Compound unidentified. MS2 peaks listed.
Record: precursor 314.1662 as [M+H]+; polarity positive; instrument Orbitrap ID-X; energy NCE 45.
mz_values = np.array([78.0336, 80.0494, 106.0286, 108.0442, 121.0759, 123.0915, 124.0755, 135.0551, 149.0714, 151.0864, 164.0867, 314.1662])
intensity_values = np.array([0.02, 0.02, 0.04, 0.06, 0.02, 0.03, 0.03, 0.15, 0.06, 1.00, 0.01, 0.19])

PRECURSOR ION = C18H21FN3O+
FRAGMENTS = 151.0864 C8H11N2O+; 149.0714 C8H9N2O+; 135.0551 C7H7N2O+; 108.0442 C6H6NO+; 106.0286 C6H4NO+
FORMULA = C18H20FN3O
RDBE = 10
SMILES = c1ccc(C2CCN(C(=O)c3ccc(N(C)C)nc3)C2)c(F)c1
